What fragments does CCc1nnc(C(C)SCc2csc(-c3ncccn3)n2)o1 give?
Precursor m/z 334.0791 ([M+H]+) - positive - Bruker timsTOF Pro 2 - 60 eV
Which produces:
|mz|I(rel) %|
|:-:|:-:|
|164.028|100|
|106.041|48|
|208.000|40|
|176.029|35|
|70.996|29|
|79.030|7|
|132.056|7|
|120.056|6|
|137.017|5|
|102.968|5|
|123.002|4|
